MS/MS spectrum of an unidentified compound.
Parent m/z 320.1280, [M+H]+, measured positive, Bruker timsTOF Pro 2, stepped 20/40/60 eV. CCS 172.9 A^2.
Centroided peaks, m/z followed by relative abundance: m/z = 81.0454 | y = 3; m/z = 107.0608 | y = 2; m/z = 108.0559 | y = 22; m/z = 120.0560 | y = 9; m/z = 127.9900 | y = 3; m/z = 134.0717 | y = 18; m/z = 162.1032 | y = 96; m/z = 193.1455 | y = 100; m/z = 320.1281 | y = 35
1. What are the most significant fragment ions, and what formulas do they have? 193.1455 C10H17N4+; 162.1032 C9H12N3+; 134.0717 C7H8N3+; 120.0560 C6H6N3+; 108.0559 C5H6N3+
2. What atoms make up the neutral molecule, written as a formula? C15H18ClN5O
3. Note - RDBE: 9
4. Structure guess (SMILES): CN(C(=O)c1cc(Cl)c[nH]1)C1CCCN(c2cccnn2)C1
5. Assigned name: 4-chloro-N-methyl-N-[1-(pyridazin-3-yl)piperidin-3-yl]-1H-pyrrole-2-carboxamide
